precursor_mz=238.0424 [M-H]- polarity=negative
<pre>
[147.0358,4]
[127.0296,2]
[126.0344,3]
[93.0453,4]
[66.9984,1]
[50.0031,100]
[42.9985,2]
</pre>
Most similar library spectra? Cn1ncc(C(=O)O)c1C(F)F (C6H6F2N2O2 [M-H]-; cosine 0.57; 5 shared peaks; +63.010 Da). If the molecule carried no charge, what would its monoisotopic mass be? 239.0506. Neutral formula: C10H7F2N3O2. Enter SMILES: O=C(O)c1cnn(-c2ccncc2)c1C(F)F. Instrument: Orbitrap ID-X. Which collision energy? NCE 60%.
